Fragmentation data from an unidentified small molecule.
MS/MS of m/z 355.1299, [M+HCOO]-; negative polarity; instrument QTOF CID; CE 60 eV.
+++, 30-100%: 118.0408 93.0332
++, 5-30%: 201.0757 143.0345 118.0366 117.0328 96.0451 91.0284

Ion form [M+HCOO]-; neutral M computed as 355.1299 - 44.9982 = 310.1317.
Of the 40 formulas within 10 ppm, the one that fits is C18H18N2O3 (-0.1 ppm, RDBE 11).
MS2 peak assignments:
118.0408 C8H6O-, loss of C11H13N2O4
117.0328 C8H5O-, loss of C11H14N2O4
96.0451 C5H6NO-, loss of C14H13NO4
93.0332 C6H5O-, loss of C13H14N2O4
Our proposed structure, NC(=O)c1cccc(C(=O)N2CCC(Oc3ccccc3)C2)c1, matches the formula C18H18N2O3.
